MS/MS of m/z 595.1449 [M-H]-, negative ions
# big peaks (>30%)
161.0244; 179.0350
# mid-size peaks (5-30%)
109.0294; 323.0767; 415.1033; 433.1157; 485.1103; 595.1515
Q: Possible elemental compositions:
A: C25H28F4O12 (+0.8 ppm), C27H25F5N4O4S (+0.9 ppm), C30H28O13 (-1.4 ppm), C31H33Cl2F3O2S (-1.5 ppm); 467 CHNOPSFCl formulas within 5 ppm
Q: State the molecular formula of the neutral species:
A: C30H28O13
Q: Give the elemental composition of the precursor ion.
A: C30H27O13-
Q: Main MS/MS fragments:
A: 323.0767 C15H15O8-, 179.0350 C9H7O4-, 161.0244 C9H5O3-
Q: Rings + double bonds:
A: 17
Q: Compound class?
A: Lipids and lipid-like molecules > Saccharolipids
Q: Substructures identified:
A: ester, ketone, phenol, alcohol, benzene ring
Q: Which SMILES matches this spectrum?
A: O=C1C=CC(O)(C=CC(=O)OCC2OC(Oc3ccc(O)cc3)C(O)C(OC(=O)C=CC3(O)C=CC(=O)C=C3)C2O)C=C1
Q: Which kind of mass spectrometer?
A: Orbitrap ID-X
Q: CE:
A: 20% (normalized)
